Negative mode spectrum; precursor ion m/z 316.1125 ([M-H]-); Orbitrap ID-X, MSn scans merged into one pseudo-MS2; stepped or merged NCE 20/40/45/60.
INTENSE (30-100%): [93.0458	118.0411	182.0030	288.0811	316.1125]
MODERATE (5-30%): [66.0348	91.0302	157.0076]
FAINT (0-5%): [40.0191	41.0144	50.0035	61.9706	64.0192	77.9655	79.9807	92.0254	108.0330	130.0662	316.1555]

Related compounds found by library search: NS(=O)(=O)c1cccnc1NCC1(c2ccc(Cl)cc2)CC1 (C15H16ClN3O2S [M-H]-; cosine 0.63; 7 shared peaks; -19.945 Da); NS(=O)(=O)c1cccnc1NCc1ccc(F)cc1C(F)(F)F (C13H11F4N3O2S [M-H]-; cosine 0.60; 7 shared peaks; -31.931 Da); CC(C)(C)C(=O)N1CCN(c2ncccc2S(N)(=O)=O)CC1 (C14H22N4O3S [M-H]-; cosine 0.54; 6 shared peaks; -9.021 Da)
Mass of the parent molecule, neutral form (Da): 317.1198
Which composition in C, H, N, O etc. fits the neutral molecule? C16H19N3O2S
Note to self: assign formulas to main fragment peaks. 288.0811 C14H14N3O2S-; 157.0076 C5H5N2O2S-; 93.0458 C5H5N2-
Structure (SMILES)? NS(=O)(=O)c1cccnc1NCC1(c2ccccc2)CCC1
Which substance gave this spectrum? 2-{[(1-phenylcyclobutyl)methyl]amino}pyridine-3-sulfonamide
